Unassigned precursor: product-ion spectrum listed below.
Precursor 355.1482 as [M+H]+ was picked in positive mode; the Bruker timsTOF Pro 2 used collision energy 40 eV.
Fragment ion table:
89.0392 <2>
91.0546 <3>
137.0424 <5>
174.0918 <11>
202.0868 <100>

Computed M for [M+H]+: 355.1482 - 1.0073 = 354.1409
Of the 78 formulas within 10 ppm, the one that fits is C20H22N2O2S (+2.0 ppm, RDBE 11).
Breaking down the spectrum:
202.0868 C12H12NO2+, loss of C8H11NS
174.0918 C11H12NO+, loss of C9H11NOS
137.0424 C8H9S+, loss of C12H14N2O2
91.0546 C7H7+, loss of C13H16N2O2S; benzyl/tropylium
Annotation: O=C1CCCN1Cc1ccc(C(=O)N2CCCC2c2cccs2)cc1, C20H22N2O2S
